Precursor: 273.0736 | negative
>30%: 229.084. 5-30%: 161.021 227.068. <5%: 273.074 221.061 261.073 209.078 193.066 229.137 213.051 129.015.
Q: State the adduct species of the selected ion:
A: [M-H]-
Q: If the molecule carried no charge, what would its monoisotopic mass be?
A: 274.0817
Q: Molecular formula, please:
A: C13H13F3O3
Q: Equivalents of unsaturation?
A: 6
Q: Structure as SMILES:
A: O=C(O)C1(c2cccc(C(F)(F)F)c2)CCOCC1
Q: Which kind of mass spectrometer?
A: Orbitrap ID-X
Q: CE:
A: NCE 20
